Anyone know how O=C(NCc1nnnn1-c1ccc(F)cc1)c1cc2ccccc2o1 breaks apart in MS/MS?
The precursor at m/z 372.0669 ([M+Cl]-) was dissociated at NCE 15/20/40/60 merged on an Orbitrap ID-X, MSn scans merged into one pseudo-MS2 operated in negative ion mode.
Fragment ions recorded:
41.9983		11
42.0093		6
115.0302		2
117.0345		15
129.0346		3
135.0358		57
171.0325		2
175.0311		2
198.0433		8
238.0670		2
245.0717		9
293.0731		25
336.0440		3
336.0904		100
372.0665		4
